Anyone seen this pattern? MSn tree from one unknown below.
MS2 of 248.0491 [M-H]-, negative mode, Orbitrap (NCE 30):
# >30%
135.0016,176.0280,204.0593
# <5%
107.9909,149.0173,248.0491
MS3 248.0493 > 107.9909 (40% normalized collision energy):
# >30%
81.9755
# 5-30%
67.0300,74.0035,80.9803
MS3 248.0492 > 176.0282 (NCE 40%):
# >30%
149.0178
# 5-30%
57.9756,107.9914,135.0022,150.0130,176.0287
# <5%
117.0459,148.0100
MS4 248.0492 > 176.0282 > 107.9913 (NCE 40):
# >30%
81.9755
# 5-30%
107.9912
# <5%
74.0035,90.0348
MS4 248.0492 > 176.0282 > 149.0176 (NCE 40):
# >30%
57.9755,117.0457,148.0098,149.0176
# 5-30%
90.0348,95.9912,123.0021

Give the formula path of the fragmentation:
C11H10N3O2S- -(C3H4O2)-> C8H6N3S- -(CHN)-> C7H5N2S-
formula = C11H11N3O2S
name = 1-{thieno[2,3-d]pyrimidin-4-yl}pyrrolidine-2-carboxylic acid
smiles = O=C(O)C1CCCN1c1ncnc2sccc12
